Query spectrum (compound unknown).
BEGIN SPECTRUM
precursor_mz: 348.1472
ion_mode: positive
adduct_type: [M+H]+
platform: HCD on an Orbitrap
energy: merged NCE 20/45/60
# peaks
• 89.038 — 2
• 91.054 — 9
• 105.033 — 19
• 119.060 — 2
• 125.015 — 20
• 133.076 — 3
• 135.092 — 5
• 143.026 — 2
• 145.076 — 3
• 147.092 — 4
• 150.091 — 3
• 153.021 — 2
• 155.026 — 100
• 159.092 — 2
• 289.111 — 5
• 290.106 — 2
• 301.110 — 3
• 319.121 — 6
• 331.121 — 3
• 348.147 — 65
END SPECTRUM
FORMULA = C18H22ClN3O2
SMILES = COc1cccc(Cn2cnc3c2CCNC32CCOCC2)c1Cl
